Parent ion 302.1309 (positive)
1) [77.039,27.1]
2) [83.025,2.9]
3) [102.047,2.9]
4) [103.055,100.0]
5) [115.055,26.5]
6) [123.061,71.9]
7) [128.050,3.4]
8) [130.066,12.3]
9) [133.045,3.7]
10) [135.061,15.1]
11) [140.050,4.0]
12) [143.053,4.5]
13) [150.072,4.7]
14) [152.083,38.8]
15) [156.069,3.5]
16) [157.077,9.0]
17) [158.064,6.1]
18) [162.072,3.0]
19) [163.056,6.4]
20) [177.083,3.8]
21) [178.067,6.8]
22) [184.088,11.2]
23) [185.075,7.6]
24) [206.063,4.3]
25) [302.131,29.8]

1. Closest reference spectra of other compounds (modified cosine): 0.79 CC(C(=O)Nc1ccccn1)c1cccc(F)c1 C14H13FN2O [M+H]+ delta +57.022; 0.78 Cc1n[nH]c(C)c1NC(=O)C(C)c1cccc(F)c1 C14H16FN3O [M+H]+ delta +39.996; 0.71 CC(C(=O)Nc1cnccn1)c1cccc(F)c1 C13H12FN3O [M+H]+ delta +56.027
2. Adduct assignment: [M+H]+
3. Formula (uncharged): C16H16FN3O2
4. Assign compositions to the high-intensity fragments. 184.088 C8H11FN3O+; 123.061 C8H8F+; 77.039 C6H5+
5. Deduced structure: CCCc1nc(-c2noc(C(F)Cc3ccccc3)n2)co1
6. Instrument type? Bruker timsTOF Pro 2
7. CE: stepped 20/40/60 eV
8. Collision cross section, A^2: 171.9
